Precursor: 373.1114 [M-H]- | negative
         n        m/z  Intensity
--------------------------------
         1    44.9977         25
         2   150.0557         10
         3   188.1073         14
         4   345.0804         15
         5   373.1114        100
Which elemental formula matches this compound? C20H20ClFN2O2. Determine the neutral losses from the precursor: C2H4 (ethylene) to 345.0804. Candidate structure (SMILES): CC(=O)Nc1ccc(C2(C(=O)NCc3ccc(F)c(Cl)c3)CCC2)cc1. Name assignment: N-[(3-CHLORO-4-FLUOROPHENYL)METHYL]-1-(4-ACETAMIDOPHENYL)CYCLOBUTANE-1-CARBOXAMIDE. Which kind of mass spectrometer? Orbitrap ID-X. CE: NCE 20%.
